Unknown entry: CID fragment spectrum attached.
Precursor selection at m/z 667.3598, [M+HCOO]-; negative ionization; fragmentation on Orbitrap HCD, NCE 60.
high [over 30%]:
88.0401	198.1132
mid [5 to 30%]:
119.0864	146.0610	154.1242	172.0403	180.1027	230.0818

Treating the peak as [M+HCOO]- leaves a neutral of 667.3598 - 44.9982 = 622.3616 Da.
Of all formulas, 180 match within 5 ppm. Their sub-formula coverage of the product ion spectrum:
C36H50N2O7 -0.3 ppm, 98%
C32H55ClN6S2 -0.4 ppm, 98%
C32H46F4N6O2 -0.4 ppm, 98%
Candidate C36H50N2O7 preferred (-0.3 ppm, RDBE 13); candidates such as C32H55ClN6S2 achieve the same coverage only with more heteroatom kinds.
Taking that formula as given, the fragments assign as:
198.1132 C10H16NO3-, loss of C27H35NO6
180.1027 C10H14NO2-, loss of C27H37NO7
154.1242 C9H16NO-, loss of C28H35NO8
146.0610 C9H8NO-, loss of C28H43NO8
88.0401 C3H6NO2-, loss of C34H45NO7
Fragment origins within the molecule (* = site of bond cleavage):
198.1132 *OC(=O)C(C)NC(=O)C1CCCCC1
180.1027 *C(=O)C(C)NC(=O)C1CCCCC1
154.1242 *C(C)NC(=O)C1CCCCC1
88.0401 *NC(C)C(=O)O*
Record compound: Trienomycin A [C36H50N2O7] COC1C=CC=CC=CCC(OC(=O)C(C)NC(=O)C2CCCCC2)C(C)C(O)C(C)=CCCc2cc(O)cc(c2)NC(=O)C1
State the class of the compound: Phenylpropanoids and polyketides > Macrolactams
Top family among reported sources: Streptomycetaceae
